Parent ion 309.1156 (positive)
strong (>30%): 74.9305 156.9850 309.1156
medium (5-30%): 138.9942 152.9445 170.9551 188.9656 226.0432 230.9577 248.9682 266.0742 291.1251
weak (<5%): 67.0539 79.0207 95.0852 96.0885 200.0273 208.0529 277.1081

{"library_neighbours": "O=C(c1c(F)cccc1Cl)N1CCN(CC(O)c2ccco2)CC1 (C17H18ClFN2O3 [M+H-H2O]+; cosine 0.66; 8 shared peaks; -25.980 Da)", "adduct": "[M+H-H2O]+", "formula": "C16H20ClFN2O2", "groups": "amide, alcohol, tertiary amine, benzene ring, piperazine, aryl fluoride, aryl chloride", "smiles": "O=C(c1c(F)cccc1Cl)N1CCN(CC(O)C2CC2)CC1", "instrument": "Orbitrap ID-X", "collision_energy": "merged NCE 20/45/60"}
